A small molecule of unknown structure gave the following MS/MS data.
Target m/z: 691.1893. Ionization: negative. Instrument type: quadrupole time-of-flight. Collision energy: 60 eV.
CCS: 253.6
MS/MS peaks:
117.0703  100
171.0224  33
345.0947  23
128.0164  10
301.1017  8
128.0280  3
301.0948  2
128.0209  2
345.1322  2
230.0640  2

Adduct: [2M-H]-
Formula: C17H18N2O4S
Smiles: COCc1nc(C(=O)N2CC(C(=O)O)C(c3ccccc3)C2)cs1
